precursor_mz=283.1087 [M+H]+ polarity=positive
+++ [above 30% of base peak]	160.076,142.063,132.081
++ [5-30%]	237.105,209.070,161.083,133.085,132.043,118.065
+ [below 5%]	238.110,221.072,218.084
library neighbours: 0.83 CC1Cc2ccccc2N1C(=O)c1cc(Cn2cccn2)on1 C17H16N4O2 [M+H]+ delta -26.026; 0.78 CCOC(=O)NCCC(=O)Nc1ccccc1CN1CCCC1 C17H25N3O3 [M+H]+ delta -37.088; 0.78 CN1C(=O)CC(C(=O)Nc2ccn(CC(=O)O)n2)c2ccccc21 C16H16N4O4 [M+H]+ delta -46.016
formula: C16H14N2O3
fragments: 237.105 C15H13N2O+; 221.072 C14H9N2O+; 160.076 C10H10NO+; 132.081 C9H10N+; 118.065 C8H8N+
smiles: CC1Cc2ccccc2N1C(=O)c1ccc(C(=O)O)nc1
instrument: Bruker timsTOF Pro 2
collision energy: 40 eV
ccs: 167.8
